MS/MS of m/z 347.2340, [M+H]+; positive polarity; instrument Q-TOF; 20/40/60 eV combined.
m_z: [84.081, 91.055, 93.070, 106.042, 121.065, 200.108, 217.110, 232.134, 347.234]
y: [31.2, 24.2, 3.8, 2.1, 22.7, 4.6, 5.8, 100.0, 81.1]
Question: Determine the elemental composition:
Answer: C20H30N2O3
Question: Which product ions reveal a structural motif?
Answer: 91.055 = benzyl/tropylium
Question: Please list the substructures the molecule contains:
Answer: amide, methoxy, tertiary amine, benzene ring, morpholine, pyrrolidine
Question: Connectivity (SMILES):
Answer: C1CCN(C(=O)Cc2ccccc2OC)C1CN1CC(C)OC(C)C1
